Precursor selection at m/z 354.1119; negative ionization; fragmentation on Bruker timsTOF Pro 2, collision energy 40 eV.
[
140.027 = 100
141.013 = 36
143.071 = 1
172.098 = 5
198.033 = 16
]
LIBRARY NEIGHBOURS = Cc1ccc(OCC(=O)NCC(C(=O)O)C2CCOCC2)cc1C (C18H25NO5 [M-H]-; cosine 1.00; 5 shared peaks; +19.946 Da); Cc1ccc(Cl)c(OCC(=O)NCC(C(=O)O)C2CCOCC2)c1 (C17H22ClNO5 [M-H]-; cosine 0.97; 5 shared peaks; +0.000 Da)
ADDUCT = [M-H]-
NEUTRAL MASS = 355.1187
CANDIDATE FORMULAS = C17H22ClNO5 (+1.5 ppm), C12H23Cl2N5O3 (+3.9 ppm), C24H15F2N (+5.4 ppm), C13H18FN7O2S (-9.8 ppm); 79 CHNOPSFCl formulas within 10 ppm
FORMULA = C17H22ClNO5
PRECURSOR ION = C17H21ClNO5-
GROUPS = carboxylic acid, amide, benzene ring, aryl chloride
SMILES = Cc1cc(OCC(=O)NCC(C(=O)O)C2CCOCC2)ccc1Cl
